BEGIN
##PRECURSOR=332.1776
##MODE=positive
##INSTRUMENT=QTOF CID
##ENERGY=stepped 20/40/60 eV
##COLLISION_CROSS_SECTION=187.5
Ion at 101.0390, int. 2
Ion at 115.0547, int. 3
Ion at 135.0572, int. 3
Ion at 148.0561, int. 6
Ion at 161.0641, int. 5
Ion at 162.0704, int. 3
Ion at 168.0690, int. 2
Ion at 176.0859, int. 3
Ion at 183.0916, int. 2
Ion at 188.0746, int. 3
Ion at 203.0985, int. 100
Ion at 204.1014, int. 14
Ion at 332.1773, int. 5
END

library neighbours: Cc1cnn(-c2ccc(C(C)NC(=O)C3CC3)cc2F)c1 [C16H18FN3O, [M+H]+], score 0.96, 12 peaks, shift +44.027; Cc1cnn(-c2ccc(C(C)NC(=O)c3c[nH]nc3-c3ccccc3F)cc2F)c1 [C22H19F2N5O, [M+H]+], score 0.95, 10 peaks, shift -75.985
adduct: [M+H]+
formula: C18H22FN3O2
fragments: 203.0985 C12H12FN2+, 161.0641 C10H8FN+, 148.0561 C9H7FN+
smiles: Cc1cnn(-c2ccc(C(C)NC(=O)C3CCOCC3)cc2F)c1
